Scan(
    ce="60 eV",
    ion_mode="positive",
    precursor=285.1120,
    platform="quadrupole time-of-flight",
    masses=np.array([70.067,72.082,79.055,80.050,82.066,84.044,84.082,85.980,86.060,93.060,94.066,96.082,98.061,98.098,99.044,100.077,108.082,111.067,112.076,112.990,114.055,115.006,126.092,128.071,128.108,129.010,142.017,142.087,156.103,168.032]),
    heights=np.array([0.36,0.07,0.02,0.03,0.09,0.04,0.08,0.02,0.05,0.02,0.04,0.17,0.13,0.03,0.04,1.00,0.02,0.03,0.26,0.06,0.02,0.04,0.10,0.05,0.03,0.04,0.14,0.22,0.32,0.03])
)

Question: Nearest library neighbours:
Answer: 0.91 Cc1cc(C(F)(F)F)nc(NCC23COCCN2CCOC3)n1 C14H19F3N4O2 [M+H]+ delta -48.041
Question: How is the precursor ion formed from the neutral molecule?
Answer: [M+H]+
Question: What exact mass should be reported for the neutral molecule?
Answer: 284.1040
Question: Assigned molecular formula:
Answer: C12H17ClN4O2
Question: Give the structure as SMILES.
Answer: C1COCC2(CNc3ncc(Cl)cn3)COCCN12
